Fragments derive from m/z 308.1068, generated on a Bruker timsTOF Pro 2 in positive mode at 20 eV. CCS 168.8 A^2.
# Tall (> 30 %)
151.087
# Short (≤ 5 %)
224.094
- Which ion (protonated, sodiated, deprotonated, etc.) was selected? [M+H]+
- Elemental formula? C14H17N3O3S
- Top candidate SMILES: CCOC(=O)c1csc(C2CCCN2Cc2ccon2)n1
